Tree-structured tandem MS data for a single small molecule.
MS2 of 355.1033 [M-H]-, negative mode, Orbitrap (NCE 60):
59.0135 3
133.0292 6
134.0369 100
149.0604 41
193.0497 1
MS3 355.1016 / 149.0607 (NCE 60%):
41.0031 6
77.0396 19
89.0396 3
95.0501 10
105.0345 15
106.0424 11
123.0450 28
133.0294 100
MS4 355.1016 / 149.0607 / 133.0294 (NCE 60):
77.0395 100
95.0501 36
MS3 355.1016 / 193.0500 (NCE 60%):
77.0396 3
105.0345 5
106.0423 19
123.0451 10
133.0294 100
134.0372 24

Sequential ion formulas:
C16H19O9-, minus C7H10O7 gives C9H9O2-, minus CH4 gives C8H5O2-
C16H19O9-, minus C6H10O5 gives C10H9O4-
formula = C16H20O9
smiles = COc1ccc(C=CC(=O)O)c(OC2OC(CO)C(O)C(O)C2O)c1
